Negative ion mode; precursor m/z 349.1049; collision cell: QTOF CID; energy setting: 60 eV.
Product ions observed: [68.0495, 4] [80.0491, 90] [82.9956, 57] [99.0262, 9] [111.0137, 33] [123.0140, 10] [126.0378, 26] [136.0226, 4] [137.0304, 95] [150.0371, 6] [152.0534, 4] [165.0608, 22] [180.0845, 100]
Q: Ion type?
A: [M-H]-
Q: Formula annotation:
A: C17H22N2O2S2
Q: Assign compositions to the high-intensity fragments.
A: 180.0845 C10H14NS-; 165.0608 C9H11NS-; 137.0304 C7H7NS-; 126.0378 C6H8NS-; 123.0140 C6H5NS-; 111.0137 C5H5NS-; 82.9956 C4H3S-; 80.0491 C5H6N-
Q: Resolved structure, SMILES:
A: s1ccc(CN2CCCC(c3nc(C(C)C)cs3)C2)c1C(=O)O
